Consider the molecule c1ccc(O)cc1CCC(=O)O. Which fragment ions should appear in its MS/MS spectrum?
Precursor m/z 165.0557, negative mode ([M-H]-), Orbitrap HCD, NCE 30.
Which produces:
mz|height [%]|annotation
121.0654|100|C8H9O-
121.0291|13|
119.0498|50|C8H7O-
106.0420|20|C7H6O-
92.0264|3|C6H4O-
41.0029|2|C2HO-
